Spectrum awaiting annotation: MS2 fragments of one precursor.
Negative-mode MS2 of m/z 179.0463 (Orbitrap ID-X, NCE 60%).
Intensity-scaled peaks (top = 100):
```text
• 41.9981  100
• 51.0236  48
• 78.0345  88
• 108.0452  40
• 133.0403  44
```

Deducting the [M-H]- adduct from the precursor gives 179.0463 + 1.0073 = 180.0536 Da.
Candidates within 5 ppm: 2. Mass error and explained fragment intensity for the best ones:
C8H8N2O3 +0.5 ppm, 100%
C6H10F2N2S +1.7 ppm, 43%
Second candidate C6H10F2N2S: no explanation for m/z 41.9981. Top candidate C8H8N2O3: CNO-.
Formula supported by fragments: C8H8N2O3, +0.5 ppm, RDBE 6.
Diagnostic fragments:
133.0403 C7H5N2O-, loss of formic acid (or H2O + CO) (CH2O2)
108.0452 C6H6NO-, loss of C2HNO2
78.0345 C5H4N-, loss of C3H3NO3
41.9981 CNO-, loss of C7H7NO2; cyanate
Q: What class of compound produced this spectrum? Carboxylic acids and derivatives / Amino acids, peptides, and analogues
The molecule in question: Nicotinuric acid (C8H8N2O3), SMILES O=C(O)CNC(=O)c1cccnc1.
